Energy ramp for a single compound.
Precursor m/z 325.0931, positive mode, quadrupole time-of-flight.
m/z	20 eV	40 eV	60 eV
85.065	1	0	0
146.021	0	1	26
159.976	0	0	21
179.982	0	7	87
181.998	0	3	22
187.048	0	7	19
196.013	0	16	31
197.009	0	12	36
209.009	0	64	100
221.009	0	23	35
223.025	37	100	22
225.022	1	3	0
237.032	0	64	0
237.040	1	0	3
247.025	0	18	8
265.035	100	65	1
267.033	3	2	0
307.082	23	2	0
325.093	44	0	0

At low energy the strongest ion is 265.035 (C10H9ClF3N2O+), but at high energy 209.009 (C7H5ClF3N2+) outgrows it.
1. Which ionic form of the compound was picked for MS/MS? [M+H]+
2. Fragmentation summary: 307.082 C13H15ClF3N2O+; 265.035 C10H9ClF3N2O+; 247.025 C10H7ClF3N2+; 223.025 C8H7ClF3N2+; 221.009 C8H5ClF3N2+; 209.009 C7H5ClF3N2+; 197.009 C6H5ClF3N2+; 187.048 C8H6F3N2+
3. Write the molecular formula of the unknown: C13H16ClF3N2O2
4. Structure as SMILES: CC(O)CC1COCCN1c1ncc(C(F)(F)F)cc1Cl
